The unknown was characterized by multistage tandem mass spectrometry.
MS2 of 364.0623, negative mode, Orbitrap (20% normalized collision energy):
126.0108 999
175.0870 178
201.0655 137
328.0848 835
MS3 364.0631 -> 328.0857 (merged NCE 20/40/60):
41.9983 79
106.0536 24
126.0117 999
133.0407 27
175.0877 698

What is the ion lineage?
C17H16Cl2N3O2- -(ClH)-> C17H15ClN3O2-
{"adduct": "[M+Cl]-", "formula": "C17H16ClN3O2", "name": "1-(4-chlorophenyl)-3-[4-(2-oxopyrrolidin-1-yl)phenyl]urea", "smiles": "O=C(Nc1ccc(Cl)cc1)Nc1ccc(N2CCCC2=O)cc1"}
